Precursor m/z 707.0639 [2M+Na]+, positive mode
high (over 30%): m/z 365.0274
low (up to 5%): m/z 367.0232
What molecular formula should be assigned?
C13H15ClN4OS2
Instrument:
Bruker timsTOF Pro 2
Collision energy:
20 eV
CCS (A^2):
249.5
